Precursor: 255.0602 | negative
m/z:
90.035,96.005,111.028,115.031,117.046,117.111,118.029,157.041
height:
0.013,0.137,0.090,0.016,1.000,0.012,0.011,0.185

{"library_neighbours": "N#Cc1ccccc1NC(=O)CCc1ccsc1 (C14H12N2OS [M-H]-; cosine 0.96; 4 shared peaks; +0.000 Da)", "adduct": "[M-H]-", "neutral_mass": "256.0670", "candidate_formulas": "C14H12N2OS (+1.7 ppm), C9H12F4N2S (+6.8 ppm), C16H13ClO (+7.7 ppm), C10H12N2O6 (-8.0 ppm), C9H18FO3PS (-9.2 ppm); 27 CHNOPSFCl formulas within 10 ppm", "formula": "C14H12N2OS", "fragments": "157.041 C9H5N2O-; 117.046 C7H5N2-; 111.028 C6H7S-; 96.005 C5H4S-", "groups": "amide; nitrile; benzene ring; thiophene", "smiles": "c1sccc1CCC(=O)Nc1ccc(C#N)cc1", "instrument": "Bruker timsTOF Pro 2", "collision_energy": "40 eV", "ccs": "161.6"}
